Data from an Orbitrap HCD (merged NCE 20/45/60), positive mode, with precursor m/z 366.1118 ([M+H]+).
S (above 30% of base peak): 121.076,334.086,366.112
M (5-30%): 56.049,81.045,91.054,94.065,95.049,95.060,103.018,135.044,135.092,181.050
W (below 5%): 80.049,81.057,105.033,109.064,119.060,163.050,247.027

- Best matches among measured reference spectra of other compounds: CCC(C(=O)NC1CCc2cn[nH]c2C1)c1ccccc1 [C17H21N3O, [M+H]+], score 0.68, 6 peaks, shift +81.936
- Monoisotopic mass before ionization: 365.1045
- Formulas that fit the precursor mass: C16H19N3O5S (0.0 ppm), C16H17ClFN5O2 (-2.6 ppm), C11H19F4N3O4S (+3.5 ppm), C16H22ClF2NO2S (+4.8 ppm), C21H16FNO4 (-5.0 ppm); 58 CHNOPSFCl formulas within 5 ppm
- Molecular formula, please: C16H19N3O5S
- Peak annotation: 334.086 C15H16N3O4S+; 121.076 C7H9N2+; 94.065 C6H8N+
- What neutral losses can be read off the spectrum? CH4O (methanol) to 334.086
- Determine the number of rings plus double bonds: 9
- What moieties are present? ester; methoxy; sulfonamide; benzene ring; pyrazole
- Structural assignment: COC(=O)c1ccc(OC)c(S(=O)(=O)NC2CCn3nccc3C2)c1
